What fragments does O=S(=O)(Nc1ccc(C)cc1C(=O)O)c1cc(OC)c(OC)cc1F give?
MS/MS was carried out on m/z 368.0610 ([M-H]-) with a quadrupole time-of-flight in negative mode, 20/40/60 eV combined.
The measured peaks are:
106.066: 5
154.066: 3
159.045: 24
159.049: 4
182.061: 50
196.077: 2
210.056: 43
224.071: 5
230.063: 25
245.086: 14
274.018: 4
288.033: 2
289.041: 5
324.071: 43
368.062: 100
